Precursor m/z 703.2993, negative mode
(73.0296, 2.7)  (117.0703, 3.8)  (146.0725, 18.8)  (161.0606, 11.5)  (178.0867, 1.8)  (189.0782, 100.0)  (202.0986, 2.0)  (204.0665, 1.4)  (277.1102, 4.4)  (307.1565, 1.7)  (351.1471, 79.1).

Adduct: [2M-H]-
Neutral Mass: 352.1535
Formula: C19H20N4O3
Fragments: 351.1471 C19H19N4O3-, 189.0782 C9H9N4O-, 146.0725 C8H8N3-
Smiles: c1c(C)nn2c(C)c(C(=O)NC(c3ccccc3)C(C)C(=O)O)cnc12
Name: 3-({2,7-dimethylpyrazolo[1,5-a]pyrimidin-6-yl}formamido)-2-methyl-3-phenylpropanoic acid
Instrument: Bruker timsTOF Pro 2
Collision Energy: 60 eV
Ccs: 252.7
